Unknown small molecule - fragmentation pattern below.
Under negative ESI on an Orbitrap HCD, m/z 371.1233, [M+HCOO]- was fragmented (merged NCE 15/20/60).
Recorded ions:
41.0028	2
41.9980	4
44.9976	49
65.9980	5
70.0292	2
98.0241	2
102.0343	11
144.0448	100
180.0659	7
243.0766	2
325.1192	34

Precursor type [M+HCOO]-; M(neutral) = 371.1233 - 44.9982 = 326.1251 Da.
Searched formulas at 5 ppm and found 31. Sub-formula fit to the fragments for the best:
C11H15FN8O3 -0.1 ppm, 84%
C14H14N8O2 +3.5 ppm, 84%
C16H20F2N2OS -4.1 ppm, 100%
C18H18N2O4 -4.8 ppm, 100%
Parsimony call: C18H18N2O4 (-4.8 ppm, RDBE 11) beats C16H20F2N2OS, which covers the fragments equally but needs more heteroatom kinds.
Reading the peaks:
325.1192 C18H17N2O4-, loss of formic acid from the adduct (CH2O2)
180.0659 C9H10NO3-, loss of C10H9NO3
144.0448 C9H6NO-, loss of C10H13NO5
65.9980 C3NO-, loss of C16H19NO5
41.9980 CNO-, loss of C18H19NO5; cyanate
Proposed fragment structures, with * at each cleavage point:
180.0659 *C(=O)NCC(C)(O)Cc1ccco1
144.0448 *c1cc(-c2ccccc2)on1
65.9980 *c1cc(*)on1
Hence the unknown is o1cccc1CC(C)(O)CNC(=O)c1cc(-c2ccccc2)on1, corresponding to C18H18N2O4.
